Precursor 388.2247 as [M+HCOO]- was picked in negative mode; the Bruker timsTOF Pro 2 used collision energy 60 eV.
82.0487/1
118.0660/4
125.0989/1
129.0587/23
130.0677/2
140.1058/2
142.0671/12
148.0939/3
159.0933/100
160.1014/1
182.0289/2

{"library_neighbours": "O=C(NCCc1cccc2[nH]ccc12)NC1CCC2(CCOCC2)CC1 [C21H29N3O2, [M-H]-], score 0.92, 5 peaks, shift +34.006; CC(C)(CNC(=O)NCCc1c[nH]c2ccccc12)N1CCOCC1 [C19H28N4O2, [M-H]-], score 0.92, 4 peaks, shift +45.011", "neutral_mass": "343.2260", "candidate_formulas": "C20H29N3O2 (+1.5 ppm), C10H30FN9OS (-3.8 ppm), C17H33N3O2S (-8.3 ppm), C18H28F3N3 (+8.6 ppm); 21 CHNOPSFCl formulas within 10 ppm", "formula": "C20H29N3O2", "fragments": "159.0933 C10H11N2-, 142.0671 C10H8N-, 129.0587 C9H7N-", "smiles": "CC(O)(CNC(=O)NCCc1c[nH]c2ccccc12)C1CCCCC1"}
